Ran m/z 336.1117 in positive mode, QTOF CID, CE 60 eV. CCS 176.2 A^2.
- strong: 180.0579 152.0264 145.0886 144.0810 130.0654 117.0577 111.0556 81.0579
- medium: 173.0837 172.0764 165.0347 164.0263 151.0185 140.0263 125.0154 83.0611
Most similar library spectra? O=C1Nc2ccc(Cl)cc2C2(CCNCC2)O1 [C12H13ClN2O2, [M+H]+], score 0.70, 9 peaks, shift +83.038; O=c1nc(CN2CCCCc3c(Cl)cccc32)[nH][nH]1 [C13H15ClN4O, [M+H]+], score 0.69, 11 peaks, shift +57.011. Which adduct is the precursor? [M+H]+. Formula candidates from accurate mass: C16H18ClN3O3 (+2.3 ppm), C8H16F3N5O6 (-2.5 ppm), C13H25Cl2F2NS (-2.6 ppm), C10H17N5O8 (-9.8 ppm); 74 CHNOPSFCl formulas within 10 ppm. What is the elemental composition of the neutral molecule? C16H18ClN3O3. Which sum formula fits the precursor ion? C16H19ClN3O3+. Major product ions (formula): 180.0579 C10H11ClN+, 144.0810 C10H10N+, 117.0577 C8H7N+. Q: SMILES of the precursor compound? N1(C(=O)COCc2nc(CC)no2)CCCc2cccc(Cl)c21.
